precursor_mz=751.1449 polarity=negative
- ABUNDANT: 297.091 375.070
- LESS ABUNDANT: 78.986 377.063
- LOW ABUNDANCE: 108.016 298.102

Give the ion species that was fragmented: [2M-H]-. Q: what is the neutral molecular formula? C14H20N2O6S2. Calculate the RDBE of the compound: 6. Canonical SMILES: O=C(c1ccc(C)s1)N1CCOC(CN(CC(=O)O)S(C)(=O)=O)C1. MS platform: Bruker timsTOF Pro 2. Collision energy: 40 eV. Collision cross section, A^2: 252.9.
